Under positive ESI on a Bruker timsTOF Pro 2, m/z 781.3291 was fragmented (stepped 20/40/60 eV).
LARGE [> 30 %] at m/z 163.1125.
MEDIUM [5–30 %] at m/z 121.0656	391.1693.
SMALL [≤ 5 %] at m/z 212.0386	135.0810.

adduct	[2M+H]+
formula	C20H26N2O4S
fragments	212.0386 C9H10NO3S+, 163.1125 C11H15O+, 121.0656 C8H9O+
name	2-methyl-N-[(2-methyl-4-propoxyphenyl)methyl]-5-(methylsulfamoyl)benzamide
smiles	c1(C)cc(OCCC)ccc1CNC(=O)c1cc(S(=O)(=O)NC)ccc1C
